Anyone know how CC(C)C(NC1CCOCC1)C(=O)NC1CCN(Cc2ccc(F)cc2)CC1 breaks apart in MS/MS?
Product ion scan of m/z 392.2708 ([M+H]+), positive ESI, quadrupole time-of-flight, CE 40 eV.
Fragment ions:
209.145 = 0.04
192.119 = 0.13
190.104 = 0.05
156.139 = 1.00
126.128 = 0.03
112.113 = 0.53
109.045 = 0.21
72.082 = 0.03
